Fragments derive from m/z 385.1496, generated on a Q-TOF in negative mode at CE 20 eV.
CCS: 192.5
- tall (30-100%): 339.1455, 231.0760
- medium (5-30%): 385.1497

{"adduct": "[M+HCOO]-", "formula": "C16H19F3N4O", "precursor_ion": "C17H20F3N4O3-", "fragments": "339.1455 C16H18F3N4O-; 231.0760 C10H10F3N2O-", "neutral_losses": "CH2O2 (formic acid from the adduct) to 339.1455", "smiles": "CC(NC(=O)NCCc1ccnn1C)c1ccc(C(F)(F)F)cc1"}
